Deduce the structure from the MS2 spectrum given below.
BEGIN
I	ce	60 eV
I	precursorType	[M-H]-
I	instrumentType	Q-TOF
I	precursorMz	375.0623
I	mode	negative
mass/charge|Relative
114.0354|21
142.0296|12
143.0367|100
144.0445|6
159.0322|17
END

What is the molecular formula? C18H14F2N2O3S
Deduced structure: C1Cc2c(F)cc(F)cc2CN1S(=O)(=O)c1ccc2[nH]c(=O)ccc2c1
